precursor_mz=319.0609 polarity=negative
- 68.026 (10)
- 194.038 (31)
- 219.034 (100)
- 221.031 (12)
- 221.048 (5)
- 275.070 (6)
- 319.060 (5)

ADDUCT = [M-H]-
FORMULA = C14H13ClN4O3
PRECURSOR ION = C14H12ClN4O3-
SMILES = O=C(O)Cn1cnc(NC(=O)C2CC2c2ccccc2Cl)n1
INSTRUMENT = Bruker timsTOF Pro 2
COLLISION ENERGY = 20 eV
CCS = 172.5
